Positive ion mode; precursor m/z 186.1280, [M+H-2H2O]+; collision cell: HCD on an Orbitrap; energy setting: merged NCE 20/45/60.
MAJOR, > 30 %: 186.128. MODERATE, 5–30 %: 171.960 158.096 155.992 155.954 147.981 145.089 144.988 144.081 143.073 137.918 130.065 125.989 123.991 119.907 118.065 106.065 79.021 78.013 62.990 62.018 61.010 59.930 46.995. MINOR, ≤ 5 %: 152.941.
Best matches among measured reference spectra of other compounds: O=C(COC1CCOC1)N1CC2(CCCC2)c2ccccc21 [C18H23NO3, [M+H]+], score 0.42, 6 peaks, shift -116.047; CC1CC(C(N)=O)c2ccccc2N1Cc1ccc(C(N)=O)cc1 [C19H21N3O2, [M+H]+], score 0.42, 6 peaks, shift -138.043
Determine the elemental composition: C13H19NO2
How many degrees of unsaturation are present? 5
Based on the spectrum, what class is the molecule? Fatty acids and conjugates
Structure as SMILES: Nc1ccccc1CCCCCCC(=O)O
Title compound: 7-(2-aminophenyl)heptanoic acid
